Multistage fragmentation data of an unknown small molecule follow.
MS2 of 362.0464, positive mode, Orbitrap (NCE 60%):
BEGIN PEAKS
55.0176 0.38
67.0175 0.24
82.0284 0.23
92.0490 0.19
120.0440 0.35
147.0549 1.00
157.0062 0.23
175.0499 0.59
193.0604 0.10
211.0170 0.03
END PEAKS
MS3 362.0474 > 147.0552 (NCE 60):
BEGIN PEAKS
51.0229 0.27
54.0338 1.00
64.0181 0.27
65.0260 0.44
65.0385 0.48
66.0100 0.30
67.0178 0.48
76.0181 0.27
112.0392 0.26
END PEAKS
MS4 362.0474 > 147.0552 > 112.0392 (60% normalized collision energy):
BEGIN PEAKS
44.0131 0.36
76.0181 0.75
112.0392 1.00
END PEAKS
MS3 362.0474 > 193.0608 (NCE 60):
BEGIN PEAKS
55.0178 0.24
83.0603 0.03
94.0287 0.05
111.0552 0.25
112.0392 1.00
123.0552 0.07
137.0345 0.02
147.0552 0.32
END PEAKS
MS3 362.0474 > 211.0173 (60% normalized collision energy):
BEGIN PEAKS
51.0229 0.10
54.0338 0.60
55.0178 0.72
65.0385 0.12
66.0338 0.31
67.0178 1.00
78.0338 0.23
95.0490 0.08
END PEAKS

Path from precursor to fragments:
C12H16N3O6S2+ -(C4H9NO5S2)-> C8H7N2O+
C12H16N3O6S2+ -(C4H9NO3S)-> C8H7N2O3S+
ADDUCT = [M+H]+
FORMULA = C12H15N3O6S2
SMILES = CS(=O)(=O)CCNS(=O)(=O)c1ccc(N2C(=O)CCC2=O)nc1
